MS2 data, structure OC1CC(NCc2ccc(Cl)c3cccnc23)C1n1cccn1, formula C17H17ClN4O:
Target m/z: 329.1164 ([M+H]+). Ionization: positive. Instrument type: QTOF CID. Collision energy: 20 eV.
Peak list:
strong (>30%): 329.1170 [C17H18ClN4O+] 176.0271 [C10H7ClN+]
medium (5-30%): 243.0687 [C14H12ClN2+] 311.1063 [C17H16ClN4+] 244.0658
weak (<5%): 111.0559 [C5H7N2O+] 135.0799
CCS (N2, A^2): 174.0
